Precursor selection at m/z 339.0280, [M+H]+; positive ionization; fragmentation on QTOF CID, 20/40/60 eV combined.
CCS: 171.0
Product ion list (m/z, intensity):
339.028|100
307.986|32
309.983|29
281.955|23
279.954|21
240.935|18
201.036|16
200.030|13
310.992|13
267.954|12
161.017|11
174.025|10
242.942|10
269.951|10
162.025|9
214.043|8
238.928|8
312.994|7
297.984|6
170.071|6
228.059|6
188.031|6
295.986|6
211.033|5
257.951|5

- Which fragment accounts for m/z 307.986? C12H11BrN3S+
- What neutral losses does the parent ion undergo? CH5N (methylamine) to 307.986
- Best-fit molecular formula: C13H15BrN4S
- Deduced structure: CNC1CCN(c2ccc(-c3ccc(Br)s3)nn2)C1
